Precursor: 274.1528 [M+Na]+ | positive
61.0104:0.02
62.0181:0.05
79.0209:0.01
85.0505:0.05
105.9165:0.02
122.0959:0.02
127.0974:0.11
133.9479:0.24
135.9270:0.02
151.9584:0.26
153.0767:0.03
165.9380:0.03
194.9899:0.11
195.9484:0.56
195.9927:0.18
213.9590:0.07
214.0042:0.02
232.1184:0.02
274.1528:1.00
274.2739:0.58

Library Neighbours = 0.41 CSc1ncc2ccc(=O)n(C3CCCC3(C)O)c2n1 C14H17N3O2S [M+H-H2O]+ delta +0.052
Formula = C13H21N3O2
Instrument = Orbitrap ID-X
Collision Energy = NCE 20
